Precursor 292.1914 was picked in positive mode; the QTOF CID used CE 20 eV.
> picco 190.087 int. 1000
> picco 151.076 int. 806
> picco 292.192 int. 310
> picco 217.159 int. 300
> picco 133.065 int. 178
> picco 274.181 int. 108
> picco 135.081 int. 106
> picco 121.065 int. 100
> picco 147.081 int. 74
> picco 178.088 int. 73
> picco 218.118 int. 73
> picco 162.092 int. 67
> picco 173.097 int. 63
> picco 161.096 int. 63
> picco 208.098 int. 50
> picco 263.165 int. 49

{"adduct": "[M+H]+", "formula": "C17H25NO3", "precursor_ion": "C17H26NO3+", "smiles": "CC(Oc1cccc(CO)c1)C(=O)N1CC(C)(C)C1(C)C"}
